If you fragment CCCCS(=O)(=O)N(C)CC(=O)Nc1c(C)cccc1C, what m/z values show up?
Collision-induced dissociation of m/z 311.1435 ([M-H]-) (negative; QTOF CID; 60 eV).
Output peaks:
peaks <- data.frame(mz = c(191.1191, 173.1081, 146.0610, 143.0741, 130.0663, 120.0821, 93.9969, 63.9635),
  RelativeIntensity = c(5, 9, 10, 19, 33, 100, 5, 15))
Collision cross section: 172.6
